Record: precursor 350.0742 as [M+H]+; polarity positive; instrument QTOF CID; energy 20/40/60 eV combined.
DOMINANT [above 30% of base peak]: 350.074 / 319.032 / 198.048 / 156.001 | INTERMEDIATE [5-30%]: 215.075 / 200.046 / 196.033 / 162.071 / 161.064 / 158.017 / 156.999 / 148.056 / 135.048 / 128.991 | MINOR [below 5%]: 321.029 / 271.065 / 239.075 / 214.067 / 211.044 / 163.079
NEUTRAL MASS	349.0663
PRECURSOR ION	C13H18ClFN3O3S+
FRAGMENTS	319.032 C12H13ClFN2O3S+; 198.048 C10H10ClFN+; 156.001 C7H4ClFN+
NEUTRAL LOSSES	CH5N (methylamine) to 319.032
FORMULA	C13H17ClFN3O3S
RDBE	6
GROUPS	amide, aniline nitrogen, sulfonamide, benzene ring, pyrrolidine, aryl fluoride, aryl chloride
SMILES	CNS(=O)(=O)CC(=O)NC1CCN(c2ccc(F)c(Cl)c2)C1
